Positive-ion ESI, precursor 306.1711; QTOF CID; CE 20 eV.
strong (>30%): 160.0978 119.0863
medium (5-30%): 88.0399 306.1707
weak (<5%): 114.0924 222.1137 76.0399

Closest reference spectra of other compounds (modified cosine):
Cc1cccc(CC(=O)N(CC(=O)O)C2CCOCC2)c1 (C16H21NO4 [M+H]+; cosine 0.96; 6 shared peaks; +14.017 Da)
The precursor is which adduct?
[M+H]+
Composition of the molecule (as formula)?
C17H23NO4
Parent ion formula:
C17H24NO4+
Substructures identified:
carboxylic acid; amide; benzene ring
Assigned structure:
Cc1ccc(C)c(CC(=O)N(CC(=O)O)C2CCOCC2)c1
